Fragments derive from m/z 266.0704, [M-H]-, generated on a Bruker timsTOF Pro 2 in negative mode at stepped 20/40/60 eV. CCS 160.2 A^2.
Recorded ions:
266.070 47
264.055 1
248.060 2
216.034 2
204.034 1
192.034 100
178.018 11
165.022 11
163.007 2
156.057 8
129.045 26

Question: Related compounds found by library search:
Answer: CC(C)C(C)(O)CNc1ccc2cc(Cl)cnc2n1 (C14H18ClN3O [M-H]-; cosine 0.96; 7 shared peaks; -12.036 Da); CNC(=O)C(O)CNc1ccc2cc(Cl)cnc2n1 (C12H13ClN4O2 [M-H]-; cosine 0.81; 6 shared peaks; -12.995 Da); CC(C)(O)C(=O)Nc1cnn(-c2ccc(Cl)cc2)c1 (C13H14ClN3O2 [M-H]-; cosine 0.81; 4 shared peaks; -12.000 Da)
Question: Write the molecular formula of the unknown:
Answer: C12H14ClN3O2
Question: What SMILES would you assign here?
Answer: COCC(O)CNc1ccc2cc(Cl)cnc2n1
